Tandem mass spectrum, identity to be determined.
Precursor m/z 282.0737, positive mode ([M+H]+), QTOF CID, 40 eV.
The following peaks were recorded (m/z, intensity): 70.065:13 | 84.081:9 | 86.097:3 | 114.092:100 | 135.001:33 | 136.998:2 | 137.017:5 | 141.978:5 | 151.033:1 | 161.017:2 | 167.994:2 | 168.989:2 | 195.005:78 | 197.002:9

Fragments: 195.005 C8H7N2S2+; 135.001 C6H3N2S+; 114.092 C6H12NO+; 84.081 C5H10N+; 70.065 C4H8N+
Neutral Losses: C4H9NO (morpholine) to 195.005
Formula: C12H15N3OS2
Groups: tertiary amine, thioether, morpholine, thiophene, pyrimidine
Smiles: c1nc(SCCN2CCOCC2)c2sccc2n1
